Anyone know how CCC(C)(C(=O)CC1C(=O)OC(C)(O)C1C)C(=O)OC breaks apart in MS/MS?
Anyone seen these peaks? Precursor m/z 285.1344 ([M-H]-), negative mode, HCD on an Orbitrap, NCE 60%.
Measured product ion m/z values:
strong (>30%): 71.0499 [C4H7O-] 108.0214 [C6H4O2-] 122.0371 [C7H6O2-]
medium (5-30%): 69.0343 [C4H5O-] 83.0500 [C5H7O-] 97.0656 [C6H9O-] 109.0293 [C6H5O2-] 125.0606 [C7H9O2-]
